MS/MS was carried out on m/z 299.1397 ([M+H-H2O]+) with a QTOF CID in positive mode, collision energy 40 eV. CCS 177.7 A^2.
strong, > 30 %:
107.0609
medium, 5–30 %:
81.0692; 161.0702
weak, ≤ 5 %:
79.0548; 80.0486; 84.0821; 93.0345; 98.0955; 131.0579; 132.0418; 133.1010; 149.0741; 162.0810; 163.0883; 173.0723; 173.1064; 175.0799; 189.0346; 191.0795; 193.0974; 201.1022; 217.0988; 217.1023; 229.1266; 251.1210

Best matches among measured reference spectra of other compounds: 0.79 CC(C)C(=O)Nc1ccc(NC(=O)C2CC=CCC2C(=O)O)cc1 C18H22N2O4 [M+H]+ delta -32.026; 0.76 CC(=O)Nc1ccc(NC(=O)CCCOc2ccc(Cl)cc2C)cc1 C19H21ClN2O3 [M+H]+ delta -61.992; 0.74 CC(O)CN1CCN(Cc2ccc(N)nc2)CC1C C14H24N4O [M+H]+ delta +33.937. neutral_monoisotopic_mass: 316.1423. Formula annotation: C17H20N2O4. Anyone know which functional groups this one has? carboxylic acid; amide; benzene ring. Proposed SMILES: CCC(=O)Nc1ccc(NC(=O)C2CC=CCC2C(=O)O)cc1.
